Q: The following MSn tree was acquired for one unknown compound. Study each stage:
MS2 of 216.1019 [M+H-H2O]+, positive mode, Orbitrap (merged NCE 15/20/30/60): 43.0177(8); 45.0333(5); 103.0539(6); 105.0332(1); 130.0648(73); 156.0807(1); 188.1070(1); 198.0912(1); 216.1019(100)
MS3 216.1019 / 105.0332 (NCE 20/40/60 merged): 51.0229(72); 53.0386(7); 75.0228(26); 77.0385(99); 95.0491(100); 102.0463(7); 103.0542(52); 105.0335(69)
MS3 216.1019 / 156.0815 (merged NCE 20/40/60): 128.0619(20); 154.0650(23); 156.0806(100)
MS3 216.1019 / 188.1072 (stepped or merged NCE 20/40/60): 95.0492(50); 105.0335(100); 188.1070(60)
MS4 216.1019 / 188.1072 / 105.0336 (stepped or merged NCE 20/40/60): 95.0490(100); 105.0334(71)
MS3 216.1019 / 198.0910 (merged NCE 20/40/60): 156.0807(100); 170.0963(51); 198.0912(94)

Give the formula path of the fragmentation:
C13H14NO2+, minus C6H9NO gives C7H5O+
C13H14NO2+, minus C2H4O2 gives C11H10N+
C13H14NO2+, minus CO gives C12H14NO+, minus C5H9N gives C7H5O+
C13H14NO2+, minus H2O gives C13H12NO+
{"formula": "C13H15NO3", "smiles": "O=C(O)C1CCCN(C(=O)c2ccccc2)C1"}
